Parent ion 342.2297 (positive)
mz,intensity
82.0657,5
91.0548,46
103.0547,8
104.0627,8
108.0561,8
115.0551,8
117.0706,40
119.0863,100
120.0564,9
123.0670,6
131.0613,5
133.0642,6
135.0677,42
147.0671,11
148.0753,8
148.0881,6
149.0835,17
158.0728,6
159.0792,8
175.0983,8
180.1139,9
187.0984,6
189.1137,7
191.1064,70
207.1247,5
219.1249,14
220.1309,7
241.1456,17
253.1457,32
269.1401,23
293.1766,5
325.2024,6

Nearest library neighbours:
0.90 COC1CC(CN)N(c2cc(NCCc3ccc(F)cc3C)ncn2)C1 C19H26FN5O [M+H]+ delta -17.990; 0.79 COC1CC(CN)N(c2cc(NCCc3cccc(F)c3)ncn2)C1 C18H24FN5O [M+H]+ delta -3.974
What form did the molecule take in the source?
[M+H]+
MONOISOTOPIC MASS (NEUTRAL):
341.2216
Which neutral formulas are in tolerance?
C19H27N5O (+2.5 ppm), C13H29F2N5O3 (-4.2 ppm), C15H33ClFN3O2 (-6.2 ppm), C16H31N5OS (-7.4 ppm), C13H32ClN5O3 (+9.0 ppm); 17 CHNOPSFCl formulas within 10 ppm
Formula:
C19H27N5O
Key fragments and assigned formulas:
269.1401 C15H17N4O+; 253.1457 C15H17N4+; 191.1064 C10H13N3O+; 149.0835 C7H9N4+; 135.0677 C6H7N4+; 119.0863 C9H11+; 117.0706 C9H9+; 91.0548 C7H7+
Name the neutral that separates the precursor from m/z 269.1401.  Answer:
C4H11N
Inferred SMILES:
COC1CC(CN)N(c2cc(NCCc3cccc(C)c3)ncn2)C1
Which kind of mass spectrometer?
Bruker timsTOF Pro 2
CE:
60 eV
CCS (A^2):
181.9
